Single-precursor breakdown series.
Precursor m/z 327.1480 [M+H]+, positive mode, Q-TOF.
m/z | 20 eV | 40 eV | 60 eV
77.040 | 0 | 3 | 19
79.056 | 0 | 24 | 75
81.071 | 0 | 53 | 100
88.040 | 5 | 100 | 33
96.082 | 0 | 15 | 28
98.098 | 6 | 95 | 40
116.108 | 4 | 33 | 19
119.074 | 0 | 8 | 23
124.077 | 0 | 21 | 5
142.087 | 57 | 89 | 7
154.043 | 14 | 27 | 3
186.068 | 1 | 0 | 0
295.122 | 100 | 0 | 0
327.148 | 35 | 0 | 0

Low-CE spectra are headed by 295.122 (C15H20ClN2O2+); high-CE spectra are headed by 81.071 (C6H9+).
{"fragments": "295.122 C15H20ClN2O2+; 154.043 C8H9ClN+; 142.087 C7H12NO2+; 124.077 C7H10NO+; 119.074 C8H9N+; 116.108 C6H14NO+; 98.098 C6H12N+; 96.082 C6H10N+", "formula": "C16H23ClN2O3", "smiles": "COC(CNC(=O)N1CCCC(CO)C1)c1cccc(Cl)c1"}
